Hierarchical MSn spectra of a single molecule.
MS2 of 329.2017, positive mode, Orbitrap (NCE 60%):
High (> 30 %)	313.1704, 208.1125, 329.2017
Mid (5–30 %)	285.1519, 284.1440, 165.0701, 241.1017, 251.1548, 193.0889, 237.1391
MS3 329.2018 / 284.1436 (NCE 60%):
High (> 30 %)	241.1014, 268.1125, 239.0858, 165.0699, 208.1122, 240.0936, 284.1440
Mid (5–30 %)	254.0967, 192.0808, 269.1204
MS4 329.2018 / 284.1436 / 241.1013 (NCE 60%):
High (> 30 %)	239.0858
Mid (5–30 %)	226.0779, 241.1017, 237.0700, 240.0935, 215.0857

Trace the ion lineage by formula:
C23H25N2+, minus C2H7N gives C21H18N+, minus C2H5N gives C19H13+
What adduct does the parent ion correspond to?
[M]+
Chemical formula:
C23H25N2+
What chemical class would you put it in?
Benzene and substituted derivatives / Diphenylmethanes
Resolved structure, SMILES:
CN(C)c1ccc(C(=C2C=CC(=[N+](C)C)C=C2)c2ccccc2)cc1
Chemical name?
Malachite green cation
